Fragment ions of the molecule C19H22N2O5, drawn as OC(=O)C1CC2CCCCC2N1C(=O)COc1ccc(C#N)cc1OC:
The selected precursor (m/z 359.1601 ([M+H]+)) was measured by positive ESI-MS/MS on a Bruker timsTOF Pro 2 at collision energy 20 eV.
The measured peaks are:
m=313.156 i=100 C18H21N2O3+, m=359.161 i=99 C19H23N2O5+, m=124.112 i=19 C8H14N+, m=207.078 i=14 C10H11N2O3+, m=285.160 i=9 C17H21N2O2+, m=162.055 i=7 C9H8NO2+, m=135.082 i=5 C9H11O+, m=233.092 i=5 C12H13N2O3+
Ion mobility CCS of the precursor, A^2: 189.0
